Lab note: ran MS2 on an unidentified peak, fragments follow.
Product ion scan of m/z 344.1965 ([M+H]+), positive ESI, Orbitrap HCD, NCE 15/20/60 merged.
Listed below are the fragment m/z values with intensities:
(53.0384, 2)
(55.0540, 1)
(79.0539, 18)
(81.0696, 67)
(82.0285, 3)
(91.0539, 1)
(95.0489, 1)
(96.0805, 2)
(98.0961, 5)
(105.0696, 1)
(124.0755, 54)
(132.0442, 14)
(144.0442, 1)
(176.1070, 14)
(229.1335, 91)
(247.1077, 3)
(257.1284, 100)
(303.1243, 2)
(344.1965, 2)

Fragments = 257.1284 C15H17N2O2+; 229.1335 C14H17N2O+; 176.1070 C11H14NO+; 132.0442 C8H6NO+; 124.0755 C7H10NO+; 98.0961 C6H12N+; 81.0696 C6H9+; 79.0539 C6H7+
Neutral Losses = C4H9NO (morpholine) to 257.1284
Formula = C19H25N3O3
Rdbe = 9
Groups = amide, urea, benzene ring, piperidine, morpholine
Smiles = O=C(C(NC(=O)N1CCCC2CC21)c1ccccc1)N1CCOCC1
